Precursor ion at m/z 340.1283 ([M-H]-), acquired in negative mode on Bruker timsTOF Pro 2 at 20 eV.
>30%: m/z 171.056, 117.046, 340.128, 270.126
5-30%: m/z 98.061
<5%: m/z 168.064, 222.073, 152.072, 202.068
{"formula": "C16H18F3N3O2", "smiles": "N#Cc1ccc(NC(=O)CCN2CCCC2C(O)C(F)(F)F)cc1", "name": "N-(4-cyanophenyl)-3-[2-(2,2,2-trifluoro-1-hydroxyethyl)pyrrolidin-1-yl]propanamide"}
